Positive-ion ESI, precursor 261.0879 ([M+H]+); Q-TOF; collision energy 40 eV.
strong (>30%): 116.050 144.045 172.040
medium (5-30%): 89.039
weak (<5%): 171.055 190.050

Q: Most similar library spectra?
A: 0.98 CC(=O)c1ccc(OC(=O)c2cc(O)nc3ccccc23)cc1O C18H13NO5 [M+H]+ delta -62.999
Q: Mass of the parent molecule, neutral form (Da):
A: 260.0797
Q: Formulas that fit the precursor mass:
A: C7H18Cl2N4O2 (-0.2 ppm), C13H12N2O4 (+3.5 ppm), C7H14F2N2O6 (-5.3 ppm), C11H9FN6O (-6.0 ppm); 28 CHNOPSFCl formulas within 10 ppm
Q: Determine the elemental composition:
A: C13H12N2O4
Q: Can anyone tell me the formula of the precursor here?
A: C13H13N2O4+
Q: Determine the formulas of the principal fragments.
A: 172.040 C10H6NO2+, 144.045 C9H6NO+, 116.050 C8H6N+
Q: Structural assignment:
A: O=C(O)CCNC(=O)c1coc(-c2ccccc2)n1
